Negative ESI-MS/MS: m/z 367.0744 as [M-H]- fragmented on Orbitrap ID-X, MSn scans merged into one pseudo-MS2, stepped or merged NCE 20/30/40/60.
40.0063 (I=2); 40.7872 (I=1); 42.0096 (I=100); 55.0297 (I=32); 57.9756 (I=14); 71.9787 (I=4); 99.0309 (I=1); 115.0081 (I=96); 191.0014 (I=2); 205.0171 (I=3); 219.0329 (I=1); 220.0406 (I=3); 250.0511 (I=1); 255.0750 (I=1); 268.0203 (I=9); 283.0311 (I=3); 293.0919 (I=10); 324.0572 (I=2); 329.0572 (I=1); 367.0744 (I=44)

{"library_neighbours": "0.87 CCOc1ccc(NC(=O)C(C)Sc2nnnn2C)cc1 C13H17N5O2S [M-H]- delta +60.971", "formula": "C14H17ClN6O2S", "fragments": "283.0311 C12H12ClN2O2S-; 268.0203 C12H11ClNO2S-; 205.0171 C10H6ClN2O-; 115.0081 C2H3N4S-; 57.9756 CNS-", "smiles": "Cn1nnnc1SCC(=O)Nc1cc(Cl)ccc1N1CCOCC1"}
